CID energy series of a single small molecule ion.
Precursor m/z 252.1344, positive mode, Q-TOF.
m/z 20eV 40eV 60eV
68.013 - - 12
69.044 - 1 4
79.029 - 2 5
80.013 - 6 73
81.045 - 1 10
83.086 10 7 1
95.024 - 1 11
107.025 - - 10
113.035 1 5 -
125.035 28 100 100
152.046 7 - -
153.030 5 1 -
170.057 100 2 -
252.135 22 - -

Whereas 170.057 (C6H8N3O3+) is the most intense fragment under gentle conditions, 125.035 (C5H5N2O2+) prevails under harsh ones.
{"adduct": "[M+H]+", "fragments": "170.057 C6H8N3O3+; 125.035 C5H5N2O2+; 95.024 C4H3N2O+; 83.086 C6H11+; 81.045 C4H5N2+; 80.013 C4H2NO+; 68.013 C3H2NO+", "formula": "C12H17N3O3", "smiles": "n1cc(C(=O)O)cn1CC(=O)NC1CCCCC1", "name": "1-[(cyclohexylcarbamoyl)methyl]-1H-pyrazole-4-carboxylic acid"}
